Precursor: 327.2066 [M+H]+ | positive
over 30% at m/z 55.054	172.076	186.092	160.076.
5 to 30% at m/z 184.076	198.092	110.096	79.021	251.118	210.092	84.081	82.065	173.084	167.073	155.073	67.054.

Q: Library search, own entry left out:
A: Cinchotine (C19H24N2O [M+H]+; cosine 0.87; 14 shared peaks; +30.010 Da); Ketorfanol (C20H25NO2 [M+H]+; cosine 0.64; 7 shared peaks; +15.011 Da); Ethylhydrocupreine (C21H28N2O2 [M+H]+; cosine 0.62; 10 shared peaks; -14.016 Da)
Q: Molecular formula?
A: C20H26N2O2
Q: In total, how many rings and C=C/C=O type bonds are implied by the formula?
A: 9
Q: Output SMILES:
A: CCC1CN2CCC1CC2C(O)c1ccnc2ccc(OC)cc12
Q: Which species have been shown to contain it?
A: Cinchona calisaya, Cinchona pubescens
Q: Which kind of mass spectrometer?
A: Orbitrap ID-X
Q: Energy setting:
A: NCE 60%
